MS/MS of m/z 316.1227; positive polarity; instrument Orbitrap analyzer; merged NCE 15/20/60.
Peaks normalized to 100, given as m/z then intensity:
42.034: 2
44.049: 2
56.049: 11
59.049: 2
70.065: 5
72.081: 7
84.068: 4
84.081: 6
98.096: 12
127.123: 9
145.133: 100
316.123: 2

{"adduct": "[M+H]+", "neutral_mass": "315.1150", "fragments": "145.133 C7H17N2O+, 127.123 C7H15N2+, 98.096 C6H12N+, 84.081 C5H10N+, 84.068 C4H8N2+, 72.081 C4H10N+, 70.065 C4H8N+, 56.049 C3H6N+", "formula": "C14H19ClFN3O2", "groups": "alcohol; tertiary amine; urea; benzene ring; piperazine; aryl fluoride; aryl chloride", "smiles": "CC(O)CN1CCN(C(=O)Nc2cc(F)cc(Cl)c2)CC1"}
